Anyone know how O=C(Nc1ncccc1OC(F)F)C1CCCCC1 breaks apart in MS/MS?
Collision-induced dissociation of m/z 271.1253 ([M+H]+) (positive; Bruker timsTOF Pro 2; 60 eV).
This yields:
66.035 7.0%, 78.035 3.9%, 83.086 24.0% "C6H11+", 93.045 100.0%, 94.029 52.6%, 96.025 3.0%, 110.048 3.7%, 111.056 59.5%, 112.039 2.2%, 121.040 22.3% "C6H5N2O+", 161.052 5.0% "C6H7F2N2O+"
Collision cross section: 160.0
